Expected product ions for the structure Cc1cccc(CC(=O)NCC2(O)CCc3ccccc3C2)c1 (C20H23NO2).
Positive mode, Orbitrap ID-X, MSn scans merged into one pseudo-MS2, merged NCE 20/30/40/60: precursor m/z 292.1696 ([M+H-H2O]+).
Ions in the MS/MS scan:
high	128.062 / 143.085
mid	78.046 / 91.054 / 102.046 / 115.054 / 127.054 / 134.096 / 145.065
low	65.038 / 105.070 / 292.170
